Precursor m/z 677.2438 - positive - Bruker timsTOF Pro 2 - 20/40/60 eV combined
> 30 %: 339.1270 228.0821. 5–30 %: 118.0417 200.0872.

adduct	[2M+H]+
formula	C18H15FN4O2
fragments	228.0821 C14H11FNO+; 200.0872 C13H11FN+
rdbe	13
smiles	O=C(Nc1ccc(F)cc1)c1ccc(CNC(=O)c2cc[nH]n2)cc1
